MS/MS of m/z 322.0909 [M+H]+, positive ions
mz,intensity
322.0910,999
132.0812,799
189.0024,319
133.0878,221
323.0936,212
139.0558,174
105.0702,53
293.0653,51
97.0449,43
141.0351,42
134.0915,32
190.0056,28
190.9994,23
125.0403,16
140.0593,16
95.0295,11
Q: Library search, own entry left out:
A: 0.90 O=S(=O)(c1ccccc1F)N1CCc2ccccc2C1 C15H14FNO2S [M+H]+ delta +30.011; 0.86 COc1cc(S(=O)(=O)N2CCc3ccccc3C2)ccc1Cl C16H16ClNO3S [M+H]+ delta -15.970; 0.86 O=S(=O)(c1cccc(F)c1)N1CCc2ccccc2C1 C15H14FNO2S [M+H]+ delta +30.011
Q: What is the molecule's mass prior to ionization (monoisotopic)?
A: 321.0835
Q: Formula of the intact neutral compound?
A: C16H16FNO3S
Q: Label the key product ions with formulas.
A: 189.0024 C7H6FO3S+; 132.0812 C9H10N+; 105.0702 C8H9+
Q: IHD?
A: 9
Q: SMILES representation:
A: COc1ccc(F)cc1S(=O)(=O)N1CCc2ccccc2C1
Q: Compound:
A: 2-(5-fluoro-2-methoxybenzenesulfonyl)-1,2,3,4-tetrahydroisoquinoline
Q: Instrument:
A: Bruker timsTOF Pro 2
Q: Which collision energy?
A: 20 eV
Q: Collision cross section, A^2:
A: 164.8
